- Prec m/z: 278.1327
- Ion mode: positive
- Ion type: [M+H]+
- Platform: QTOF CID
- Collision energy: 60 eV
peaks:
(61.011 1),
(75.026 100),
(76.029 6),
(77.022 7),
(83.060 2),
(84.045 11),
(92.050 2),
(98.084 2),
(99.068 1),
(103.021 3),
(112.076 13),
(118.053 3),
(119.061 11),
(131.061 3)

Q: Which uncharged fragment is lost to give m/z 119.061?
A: C7H13NOS
Q: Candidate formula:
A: C14H19N3OS
Q: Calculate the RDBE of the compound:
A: 7
Q: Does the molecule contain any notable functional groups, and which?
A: amide, thioether, benzene ring, imidazole
Q: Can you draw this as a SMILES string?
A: CSCCC(=O)NCCCn1cnc2ccccc21
